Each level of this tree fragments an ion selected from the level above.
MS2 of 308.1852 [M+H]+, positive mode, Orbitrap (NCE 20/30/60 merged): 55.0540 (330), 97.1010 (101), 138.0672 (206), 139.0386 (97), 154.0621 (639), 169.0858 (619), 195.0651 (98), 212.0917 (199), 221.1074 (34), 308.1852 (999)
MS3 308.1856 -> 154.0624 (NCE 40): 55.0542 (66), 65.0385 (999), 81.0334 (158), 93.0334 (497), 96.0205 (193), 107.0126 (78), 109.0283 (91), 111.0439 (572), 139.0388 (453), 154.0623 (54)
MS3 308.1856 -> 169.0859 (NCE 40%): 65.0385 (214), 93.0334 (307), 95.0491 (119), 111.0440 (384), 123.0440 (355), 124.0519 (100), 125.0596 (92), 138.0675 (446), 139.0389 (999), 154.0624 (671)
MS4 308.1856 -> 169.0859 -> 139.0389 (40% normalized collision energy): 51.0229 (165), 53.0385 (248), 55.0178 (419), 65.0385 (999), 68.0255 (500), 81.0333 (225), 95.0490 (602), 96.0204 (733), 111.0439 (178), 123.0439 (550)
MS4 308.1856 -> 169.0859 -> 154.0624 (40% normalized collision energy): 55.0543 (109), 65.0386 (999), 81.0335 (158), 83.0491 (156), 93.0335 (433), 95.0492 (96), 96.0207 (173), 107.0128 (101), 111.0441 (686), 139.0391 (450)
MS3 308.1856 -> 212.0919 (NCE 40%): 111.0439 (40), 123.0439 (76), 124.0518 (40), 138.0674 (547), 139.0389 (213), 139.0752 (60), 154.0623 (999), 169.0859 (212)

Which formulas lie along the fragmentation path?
C17H26NO4+ -(C9H16NO)-> C8H10O3+
C17H26NO4+ -(C8H13NO)-> C9H13O3+ -(C2H6)-> C7H7O3+
C17H26NO4+ -(C8H13NO)-> C9H13O3+ -(CH3)-> C8H10O3+
C17H26NO4+ -(C7H12)-> C10H14NO4+
Best-fit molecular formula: C17H25NO4
SMILES: COc1cc(C(=O)NC2CCC(C)CC2)cc(OC)c1OC
